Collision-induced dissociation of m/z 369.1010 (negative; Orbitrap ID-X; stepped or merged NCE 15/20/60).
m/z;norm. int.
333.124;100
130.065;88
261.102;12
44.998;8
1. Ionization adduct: [M+Cl]-
2. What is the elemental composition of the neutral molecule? C20H18N2O3
3. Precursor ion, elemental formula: C20H18ClN2O3-
4. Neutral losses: ClH (hydrogen chloride) to 333.124
5. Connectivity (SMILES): Cc1[nH]c2ccccc2c1C1c2ccccc2C(=O)N1CCC(=O)O
